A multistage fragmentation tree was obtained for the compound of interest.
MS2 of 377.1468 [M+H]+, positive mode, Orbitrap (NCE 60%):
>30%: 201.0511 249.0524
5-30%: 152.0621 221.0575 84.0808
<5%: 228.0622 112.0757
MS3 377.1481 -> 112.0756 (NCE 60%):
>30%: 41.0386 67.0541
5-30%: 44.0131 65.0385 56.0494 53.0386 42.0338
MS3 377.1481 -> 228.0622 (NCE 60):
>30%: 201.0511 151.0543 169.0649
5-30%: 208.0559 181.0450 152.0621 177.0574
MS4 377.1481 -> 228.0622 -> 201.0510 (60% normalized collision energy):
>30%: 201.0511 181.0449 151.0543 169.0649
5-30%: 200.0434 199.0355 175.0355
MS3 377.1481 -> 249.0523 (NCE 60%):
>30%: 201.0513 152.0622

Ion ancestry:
C20H20F3N2O2+ -(C14H10F3NO)-> C6H10NO+
C20H20F3N2O2+ -(C6H12FNO2)-> C14H8F2N+ -(CHN)-> C13H7F2+
C20H20F3N2O2+ -(C6H12N2O)-> C14H8F3O+
{"formula": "C20H19F3N2O2", "smiles": "O=C(NC1CCCCNC1=O)c1ccccc1-c1ccc(C(F)(F)F)cc1"}
